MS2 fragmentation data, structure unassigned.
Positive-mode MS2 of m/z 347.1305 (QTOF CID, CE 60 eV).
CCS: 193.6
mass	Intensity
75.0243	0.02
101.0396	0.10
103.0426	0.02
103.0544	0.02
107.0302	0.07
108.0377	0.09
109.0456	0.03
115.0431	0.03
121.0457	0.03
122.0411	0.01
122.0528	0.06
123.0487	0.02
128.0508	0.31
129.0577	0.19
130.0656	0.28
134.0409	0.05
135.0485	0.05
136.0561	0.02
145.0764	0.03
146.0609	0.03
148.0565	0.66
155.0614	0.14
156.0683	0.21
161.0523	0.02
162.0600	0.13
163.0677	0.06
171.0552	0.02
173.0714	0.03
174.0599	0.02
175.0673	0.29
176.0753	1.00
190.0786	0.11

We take [M+H]+, so the intact neutral weighs 347.1305 - 1.0073 = 346.1232 Da.
84 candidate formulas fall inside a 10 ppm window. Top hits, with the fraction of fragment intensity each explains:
C20H15FN4O +0.7 ppm, 100%
C10H13F3N10O +1.8 ppm, 100%
C17H16F2N4O2 -2.6 ppm, 100%
C18H20FN2O2P -4.1 ppm, 100%
Product-ion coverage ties C20H15FN4O with C10H13F3N10O; formula assigned as C20H15FN4O (+0.7 ppm, RDBE 15).
Observed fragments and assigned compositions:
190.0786 C10H9FN3+, loss of C10H7NO
176.0753 C10H9FN2+, loss of C10H7N2O
175.0673 C10H8FN2+, loss of C10H8N2O
162.0600 C9H7FN2+, loss of C11H9N2O
156.0683 C10H8N2+, loss of C10H8FN2O
130.0656 C9H8N+, loss of C11H8FN3O
108.0377 C7H5F+, loss of C13H11N4O
For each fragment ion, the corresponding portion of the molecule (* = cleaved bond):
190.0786 *NCc1ccc(-n2ccnc2)c(F)c1
176.0753 *Cc1ccc(-n2ccnc2)c(F)c1
175.0673 *Cc1ccc(-n2ccnc2)c(F)c1
162.0600 *c1ccc(-n2ccnc2)c(F)c1
The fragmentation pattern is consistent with O=C(NCc1ccc(-n2ccnc2)c(F)c1)c1ccnc2ccccc12, formula C20H15FN4O.
